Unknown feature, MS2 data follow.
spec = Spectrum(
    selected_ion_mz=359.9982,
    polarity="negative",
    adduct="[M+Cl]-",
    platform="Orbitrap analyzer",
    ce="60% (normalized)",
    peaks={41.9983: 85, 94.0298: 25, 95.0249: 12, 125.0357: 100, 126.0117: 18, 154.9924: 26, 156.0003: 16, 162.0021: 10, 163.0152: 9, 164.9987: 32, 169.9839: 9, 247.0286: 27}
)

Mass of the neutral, [M+Cl]- basis: 359.9982 - 34.9694 = 325.0288 Da
Mass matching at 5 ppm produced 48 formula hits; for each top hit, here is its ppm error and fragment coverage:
C13H12ClN3O3S 0.0 ppm, 100%
C12H12N3O4PS +0.6 ppm, 100%
C8H9F2N5O5S -1.4 ppm, 100%
C11H8FN5O4S +2.1 ppm, 100%
C9H13FN3O5PS -2.9 ppm, 100%
No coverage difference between C13H12ClN3O3S and C12H12N3O4PS was observed; formula = C13H12ClN3O3S (0.0 ppm, RDBE 9).
The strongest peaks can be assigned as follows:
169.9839 C7H5ClNS-, loss of C6H7ClN2O3
162.0021 C8H4NOS-, loss of C5H8Cl2N2O2
154.9924 C5H3N2O2S-, loss of C8H9Cl2NO
126.0117 C6H5ClN-, loss of C7H7ClN2O3S
125.0357 C5H5N2O2-, loss of C8H7Cl2NOS
95.0249 C4H3N2O-, loss of C9H9Cl2NO2S
41.9983 CNO-, loss of C12H12Cl2N2O2S; cyanate
Thus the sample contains N-(4-chlorophenyl)-2-{[(2,6-dioxo-1,2,3,6-tetrahydro-4-pyrimidinyl)methyl]sulfanyl}acetamide (C13H12ClN3O3S), drawn as O=C(CSCc1cc(=O)[nH]c(=O)[nH]1)Nc1ccc(Cl)cc1.
